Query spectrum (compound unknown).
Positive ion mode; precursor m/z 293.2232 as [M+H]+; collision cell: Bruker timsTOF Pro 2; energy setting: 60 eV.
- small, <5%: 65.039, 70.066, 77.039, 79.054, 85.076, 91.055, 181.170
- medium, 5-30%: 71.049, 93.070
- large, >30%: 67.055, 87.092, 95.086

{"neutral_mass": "292.2151", "fragments": "95.086 C7H11+; 87.092 C4H11N2+; 67.055 C5H7+", "formula": "C17H28N2O2", "rdbe": "5", "groups": "amide; tertiary amine; piperazine", "smiles": "O=C(CC1CCCO1)N1CCN(C2CC3CCC2C3)CC1", "name": "1-(4-{bicyclo[2.2.1]heptan-2-yl}piperazin-1-yl)-2-(oxolan-2-yl)ethan-1-one"}
